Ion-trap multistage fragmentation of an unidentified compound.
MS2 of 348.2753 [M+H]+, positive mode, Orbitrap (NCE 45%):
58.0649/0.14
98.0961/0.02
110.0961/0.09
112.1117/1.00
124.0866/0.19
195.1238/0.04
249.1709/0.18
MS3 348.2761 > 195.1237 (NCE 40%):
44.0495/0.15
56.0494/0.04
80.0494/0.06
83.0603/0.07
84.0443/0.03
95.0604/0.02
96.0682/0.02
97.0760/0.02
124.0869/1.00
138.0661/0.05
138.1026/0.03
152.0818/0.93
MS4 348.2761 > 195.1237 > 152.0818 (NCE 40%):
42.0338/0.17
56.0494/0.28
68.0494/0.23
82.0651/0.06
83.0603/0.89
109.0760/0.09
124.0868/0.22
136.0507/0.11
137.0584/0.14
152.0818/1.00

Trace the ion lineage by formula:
C19H34N5O+ -(C10H19N)-> C9H15N4O+ -(C2H5N)-> C7H10N3O+
Which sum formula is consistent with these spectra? C19H33N5O. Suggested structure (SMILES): Cc1cc(NC(=O)CN2CCCC(CN3CCCCCC3)C2)n(C)n1.
